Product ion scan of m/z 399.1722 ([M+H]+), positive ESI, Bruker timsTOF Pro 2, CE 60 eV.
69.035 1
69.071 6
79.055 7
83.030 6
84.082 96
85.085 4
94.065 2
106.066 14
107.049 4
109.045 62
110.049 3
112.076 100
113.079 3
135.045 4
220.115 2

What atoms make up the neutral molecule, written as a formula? C22H23FN2O4. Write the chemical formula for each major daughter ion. 112.076 C6H10NO+, 109.045 C7H6F+, 107.049 C7H7O+, 106.066 C7H8N+, 84.082 C5H10N+, 69.071 C5H9+. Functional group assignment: carboxylic acid, amide, benzene ring, piperidine, aryl fluoride. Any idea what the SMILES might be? O=C(NC(C(=O)O)c1ccccc1)C1CCCN(C(=O)Cc2ccc(F)cc2)C1.
